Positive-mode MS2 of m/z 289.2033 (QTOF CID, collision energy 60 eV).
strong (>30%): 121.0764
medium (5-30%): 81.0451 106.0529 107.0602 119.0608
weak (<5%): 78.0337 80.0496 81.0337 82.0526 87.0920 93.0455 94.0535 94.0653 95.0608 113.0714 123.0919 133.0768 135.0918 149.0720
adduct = [M+H]+
neutral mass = 288.1950
formula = C16H24N4O
rdbe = 7
groups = amide; tertiary amine; piperazine; imidazole
smiles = O=C(C1CCCc2nccn21)N1CCN(CC2CC2)CC1
